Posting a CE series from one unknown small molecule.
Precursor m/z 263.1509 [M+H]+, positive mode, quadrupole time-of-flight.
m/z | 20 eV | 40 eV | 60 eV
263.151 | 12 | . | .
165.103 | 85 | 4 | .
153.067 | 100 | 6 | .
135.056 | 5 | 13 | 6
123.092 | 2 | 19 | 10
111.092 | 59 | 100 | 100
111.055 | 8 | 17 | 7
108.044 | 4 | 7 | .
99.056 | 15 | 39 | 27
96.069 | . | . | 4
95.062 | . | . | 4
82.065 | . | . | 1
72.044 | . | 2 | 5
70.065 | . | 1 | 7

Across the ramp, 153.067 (C7H9N2O2+) is the base peak at the low end and 111.092 (C6H11N2+) at the high end.
1. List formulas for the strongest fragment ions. 165.103 C9H13N2O+, 153.067 C7H9N2O2+, 135.056 C7H7N2O+, 123.092 C7H11N2+, 111.092 C6H11N2+, 111.055 C5H7N2O+, 99.056 C4H7N2O+
2. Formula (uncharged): C13H18N4O2
3. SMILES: Cc1cc(NC(=O)CCn2nc(C)c(C)c2C)no1
